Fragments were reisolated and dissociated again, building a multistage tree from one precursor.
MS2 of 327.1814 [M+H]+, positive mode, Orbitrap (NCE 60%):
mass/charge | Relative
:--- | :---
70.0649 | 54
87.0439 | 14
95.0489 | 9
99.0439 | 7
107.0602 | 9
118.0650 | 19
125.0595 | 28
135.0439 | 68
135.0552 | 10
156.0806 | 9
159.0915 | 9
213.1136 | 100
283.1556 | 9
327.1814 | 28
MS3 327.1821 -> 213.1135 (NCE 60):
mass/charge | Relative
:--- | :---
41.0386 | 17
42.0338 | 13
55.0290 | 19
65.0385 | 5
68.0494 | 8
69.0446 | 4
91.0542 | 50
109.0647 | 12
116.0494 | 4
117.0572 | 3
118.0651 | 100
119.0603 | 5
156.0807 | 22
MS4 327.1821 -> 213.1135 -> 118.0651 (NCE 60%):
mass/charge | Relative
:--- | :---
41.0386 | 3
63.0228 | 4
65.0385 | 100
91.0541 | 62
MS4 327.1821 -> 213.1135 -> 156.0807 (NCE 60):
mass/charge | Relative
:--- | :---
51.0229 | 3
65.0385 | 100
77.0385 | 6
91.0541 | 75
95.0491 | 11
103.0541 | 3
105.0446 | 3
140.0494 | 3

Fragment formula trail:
C18H23N4O2+ -(C6H10O2)-> C12H13N4+ -(CH3N3)-> C11H10N+
formula	C18H22N4O2
smiles	Cc1cccc(-c2nnc(C)c(N3CCC4(CC3)OCCO4)n2)c1
